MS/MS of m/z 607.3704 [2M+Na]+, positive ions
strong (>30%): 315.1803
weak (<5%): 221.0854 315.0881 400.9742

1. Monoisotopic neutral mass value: 292.1899
2. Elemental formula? C15H24N4O2
3. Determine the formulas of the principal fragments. 315.1803 C15H24N4NaO2+
4. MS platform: Bruker timsTOF Pro 2
5. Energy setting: 60 eV
6. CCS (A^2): 227.7
